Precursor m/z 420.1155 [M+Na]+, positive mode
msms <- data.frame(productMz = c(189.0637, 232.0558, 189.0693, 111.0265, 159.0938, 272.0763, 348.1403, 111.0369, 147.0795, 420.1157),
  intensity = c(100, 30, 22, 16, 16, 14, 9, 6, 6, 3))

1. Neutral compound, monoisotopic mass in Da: 397.1260
2. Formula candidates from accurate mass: C21H20FN3O2S (+0.6 ppm), C9H20F4N7O4P (+3.1 ppm), C13H24F4NO6P (-3.7 ppm), C14H22F6NO3P (+5.4 ppm), C13H16F5N7O2 (-5.8 ppm); 151 CHNOPSFCl formulas within 10 ppm
3. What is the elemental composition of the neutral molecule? C21H20FN3O2S
4. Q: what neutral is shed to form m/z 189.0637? C13H10FNS
5. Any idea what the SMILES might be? Cc1ccn(CC(=O)NC2CCCc3nc(-c4ccc(F)cc4)sc32)c(=O)c1
6. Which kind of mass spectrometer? Bruker timsTOF Pro 2
7. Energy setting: 40 eV
8. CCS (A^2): 200.5
